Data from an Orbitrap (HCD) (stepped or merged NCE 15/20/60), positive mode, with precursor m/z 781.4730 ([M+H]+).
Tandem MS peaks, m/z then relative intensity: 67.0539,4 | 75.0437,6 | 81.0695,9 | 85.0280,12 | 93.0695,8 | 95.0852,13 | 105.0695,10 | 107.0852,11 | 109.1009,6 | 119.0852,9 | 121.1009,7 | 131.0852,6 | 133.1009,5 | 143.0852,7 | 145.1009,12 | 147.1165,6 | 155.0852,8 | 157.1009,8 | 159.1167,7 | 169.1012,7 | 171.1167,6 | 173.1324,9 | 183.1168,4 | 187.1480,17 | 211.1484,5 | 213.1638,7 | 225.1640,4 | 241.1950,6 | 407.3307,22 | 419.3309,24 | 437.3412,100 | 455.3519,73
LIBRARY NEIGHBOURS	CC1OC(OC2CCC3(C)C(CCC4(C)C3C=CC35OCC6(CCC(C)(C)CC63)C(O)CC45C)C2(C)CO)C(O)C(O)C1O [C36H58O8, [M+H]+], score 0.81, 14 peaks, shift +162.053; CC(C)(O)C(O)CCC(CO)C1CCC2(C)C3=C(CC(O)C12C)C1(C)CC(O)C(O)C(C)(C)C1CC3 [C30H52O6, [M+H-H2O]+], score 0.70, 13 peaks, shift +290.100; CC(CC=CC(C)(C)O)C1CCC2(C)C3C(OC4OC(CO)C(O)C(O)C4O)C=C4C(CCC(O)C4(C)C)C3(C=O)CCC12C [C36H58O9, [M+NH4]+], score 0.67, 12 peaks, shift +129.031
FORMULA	C42H68O13
CLASS	Lipids and lipid-like molecules / Prenol lipids
NP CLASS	Terpenoids; Triterpenoids
GROUPS	alcohol, glycoside
NAME	saikosaponin B
SMILES	CC1OC(OC2CCC3(C)C(CCC4(C)C3C=CC3=C5CC(C)(C)CCC5(CO)C(O)CC34C)C2(C)CO)C(O)C(OC2OC(CO)C(O)C(O)C2O)C1O
MAIN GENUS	Bupleurum
